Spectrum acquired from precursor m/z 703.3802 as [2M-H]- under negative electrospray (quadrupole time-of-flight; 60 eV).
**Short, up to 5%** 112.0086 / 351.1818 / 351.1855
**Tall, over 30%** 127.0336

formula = C17H28N4O2S
fragments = 127.0336 C5H7N2S-
smiles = CCN(CC)C(=O)C1(NC(=O)Nc2nc(C)c(C)s2)CCCCC1
